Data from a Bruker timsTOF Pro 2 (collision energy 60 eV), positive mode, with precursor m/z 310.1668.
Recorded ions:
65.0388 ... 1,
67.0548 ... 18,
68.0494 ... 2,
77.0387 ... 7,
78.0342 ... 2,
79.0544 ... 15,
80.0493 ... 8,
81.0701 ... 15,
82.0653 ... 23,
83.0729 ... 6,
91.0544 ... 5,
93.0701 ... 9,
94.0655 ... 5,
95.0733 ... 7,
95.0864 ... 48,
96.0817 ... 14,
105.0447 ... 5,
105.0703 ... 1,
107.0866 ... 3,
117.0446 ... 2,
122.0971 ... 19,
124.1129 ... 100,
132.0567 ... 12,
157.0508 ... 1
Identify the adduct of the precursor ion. [M+H]+
Monoisotopic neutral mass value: 309.1590
Which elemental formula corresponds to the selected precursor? C17H20N5O+
Formula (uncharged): C17H19N5O
Does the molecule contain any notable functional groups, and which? secondary amine, pyridine, pyrrolidine, imidazole
Structure, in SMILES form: n1oc(C23CCCCC2NCC3)nc1-c1ccn2cncc2c1
What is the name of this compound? rac-(3aR,7aS)-3a-(3-{imidazo[1,5-a]pyridin-7-yl}-1,2,4-oxadiazol-5-yl)-octahydro-1H-indole
